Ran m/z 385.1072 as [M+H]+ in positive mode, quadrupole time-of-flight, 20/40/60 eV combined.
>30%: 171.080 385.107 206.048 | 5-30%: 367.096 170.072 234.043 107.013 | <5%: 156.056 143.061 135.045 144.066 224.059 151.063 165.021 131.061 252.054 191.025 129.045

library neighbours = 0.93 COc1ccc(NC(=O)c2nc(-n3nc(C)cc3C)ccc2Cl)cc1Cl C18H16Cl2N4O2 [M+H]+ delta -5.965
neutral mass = 384.0989
formula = C19H17ClN4O3
smiles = Cc1cc(C)n(-c2ccc(Cl)c(C(=O)Nc3ccc4c(c3)OCCO4)n2)n1
